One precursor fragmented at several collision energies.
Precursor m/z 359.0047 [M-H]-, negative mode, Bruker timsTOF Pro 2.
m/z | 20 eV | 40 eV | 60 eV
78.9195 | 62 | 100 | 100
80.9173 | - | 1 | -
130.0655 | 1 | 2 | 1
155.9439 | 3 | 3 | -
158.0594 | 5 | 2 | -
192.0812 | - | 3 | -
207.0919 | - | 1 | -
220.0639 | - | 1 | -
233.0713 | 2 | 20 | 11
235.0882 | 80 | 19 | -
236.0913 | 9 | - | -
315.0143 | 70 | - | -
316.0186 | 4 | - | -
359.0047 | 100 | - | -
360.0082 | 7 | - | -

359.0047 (C16H12BrN2O3-) is most intense at low collision energy but is overtaken by 78.9195 (Br-) at high collision energy.
Q: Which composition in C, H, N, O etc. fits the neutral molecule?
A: C16H13BrN2O3
Q: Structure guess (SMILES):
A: O=C(O)C1Cc2ccccc2CN1C(=O)c1cncc(Br)c1
